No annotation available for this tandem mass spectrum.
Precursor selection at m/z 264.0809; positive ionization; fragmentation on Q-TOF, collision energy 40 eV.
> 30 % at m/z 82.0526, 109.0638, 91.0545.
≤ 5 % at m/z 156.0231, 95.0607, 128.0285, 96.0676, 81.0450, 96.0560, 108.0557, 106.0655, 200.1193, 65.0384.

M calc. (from [M+H]+): 264.0809 - 1.0073 = 263.0736 Da
Of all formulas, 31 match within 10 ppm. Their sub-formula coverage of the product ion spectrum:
C7H8F3N7O -2.4 ppm, 100%
C12H13N3O2S +2.9 ppm, 100%
C7H14ClN7S +6.2 ppm, 100%
C12H13N3O2S or C7H8F3N7O? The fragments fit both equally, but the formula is C12H13N3O2S (+2.9 ppm, RDBE 8).
Explained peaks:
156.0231 C5H6N3OS+, loss of C7H8O
128.0285 C4H6N3S+, loss of C8H8O2
95.0607 C5H7N2+, loss of C7H7NO2S
91.0545 C7H7+, loss of C5H7N3O2S; benzyl/tropylium
Here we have N-(6-aminopyridin-3-yl)-1-phenylmethanesulfonamide, C12H13N3O2S, whose SMILES is Nc1ccc(NS(=O)(=O)Cc2ccccc2)cn1.
